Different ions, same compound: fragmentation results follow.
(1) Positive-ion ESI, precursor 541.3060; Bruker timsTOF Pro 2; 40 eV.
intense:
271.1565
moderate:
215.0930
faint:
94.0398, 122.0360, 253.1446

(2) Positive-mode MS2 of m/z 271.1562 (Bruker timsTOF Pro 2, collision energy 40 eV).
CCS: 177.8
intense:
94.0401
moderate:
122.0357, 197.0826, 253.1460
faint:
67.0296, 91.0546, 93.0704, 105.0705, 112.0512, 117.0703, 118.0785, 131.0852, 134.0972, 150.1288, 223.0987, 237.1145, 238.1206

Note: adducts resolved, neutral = 270.1494 from 541.3060 as [2M+H]+, 270.1489 from 271.1562 as [M+H]+.
formula	C15H18N4O
fragments	from the [2M+H]+ precursor, 271.1565 C15H19N4O+, 253.1446 C15H17N4+, 215.0930 C11H11N4O+, 122.0360 C5H4N3O+
smiles	CC(C)(C)c1ccc(NC(=O)c2nccnc2N)cc1
name	3-amino-N-(4-tert-butylphenyl)pyrazine-2-carboxamide
